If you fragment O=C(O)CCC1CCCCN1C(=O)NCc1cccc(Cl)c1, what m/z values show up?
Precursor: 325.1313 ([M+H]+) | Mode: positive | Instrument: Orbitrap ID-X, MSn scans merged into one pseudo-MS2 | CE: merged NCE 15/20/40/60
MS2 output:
strong (>30%): 140.107 [C8H14NO+] 158.118 [C8H16NO2+]
medium (5-30%): 55.054 [C4H7+] 81.070 [C6H9+] 84.044 [C4H6NO+] 95.085 [C7H11+] 122.096 [C8H12N+] 125.015 [C7H6Cl+] 325.131 [C16H22ClN2O3+]
weak (<5%): 56.049 [C3H6N+] 67.054 [C5H7+] 79.054 [C6H7+] 96.081 [C6H10N+] 123.080 [C8H11O+] 138.091 [C8H12NO+] 142.042 [C7H9ClN+]
